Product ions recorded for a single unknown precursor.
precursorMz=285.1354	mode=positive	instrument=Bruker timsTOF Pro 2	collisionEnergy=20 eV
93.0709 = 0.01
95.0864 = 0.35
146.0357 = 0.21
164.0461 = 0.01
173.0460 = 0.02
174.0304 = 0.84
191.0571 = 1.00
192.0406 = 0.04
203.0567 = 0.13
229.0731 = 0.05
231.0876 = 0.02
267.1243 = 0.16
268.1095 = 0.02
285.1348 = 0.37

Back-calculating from [M+H]+, 285.1354 - 1.0073 yields a neutral mass of 284.1281 Da.
There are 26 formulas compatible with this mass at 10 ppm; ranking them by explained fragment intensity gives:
C15H16N4O2 +2.8 ppm, 86%
C7H18ClFN8O +1.8 ppm, 78%
C10H19F3N4S -0.5 ppm, 74%
Preferred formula C15H16N4O2 -- +2.8 ppm, RDBE 10, strongest fragment support.
Fragment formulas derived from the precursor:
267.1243 C15H15N4O+, loss of water (H2O)
191.0571 C8H7N4O2+, loss of C7H10
174.0304 C8H4N3O2+, loss of C7H13N
146.0357 C7H4N3O+, loss of C8H13NO
95.0864 C7H11+, loss of C8H6N4O2
Proposed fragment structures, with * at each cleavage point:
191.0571 *NC(=O)c1cc2c(=O)[nH]cnc2cn1
174.0304 *C(=O)c1cc2c(=O)[nH]cnc2cn1
146.0357 *c1cc2c(=O)[nH]cnc2cn1
95.0864 *CC1(C2CC2)CC1
Here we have N-({[1,1'-bi(cyclopropane)]-1-yl}methyl)-4-oxo-3H,4H-pyrido[3,4-d]pyrimidine-6-carboxamide, C15H16N4O2, whose SMILES is O=C(NCC1(C2CC2)CC1)c1cc2c(=O)[nH]cnc2cn1.
